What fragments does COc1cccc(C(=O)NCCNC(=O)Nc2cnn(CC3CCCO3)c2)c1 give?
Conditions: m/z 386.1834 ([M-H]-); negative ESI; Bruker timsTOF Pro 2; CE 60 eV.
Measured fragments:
**S 30-100%** 107.0506
**M 5-30%** 92.0255; 148.0389; 150.0576
CCS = 196.2
